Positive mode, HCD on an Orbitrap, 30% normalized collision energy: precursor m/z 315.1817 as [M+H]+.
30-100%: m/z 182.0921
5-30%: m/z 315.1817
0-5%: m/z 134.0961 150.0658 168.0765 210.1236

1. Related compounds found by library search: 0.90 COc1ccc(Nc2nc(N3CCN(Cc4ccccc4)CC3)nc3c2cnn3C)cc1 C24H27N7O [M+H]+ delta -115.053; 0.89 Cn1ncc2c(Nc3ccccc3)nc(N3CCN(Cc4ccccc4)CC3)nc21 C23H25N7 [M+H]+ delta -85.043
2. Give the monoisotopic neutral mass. 314.1743
3. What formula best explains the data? C17H22N4O2
4. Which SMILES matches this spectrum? COCc1nc(OC)cc(N2CC(C)(C)C2c2cccnc2)n1
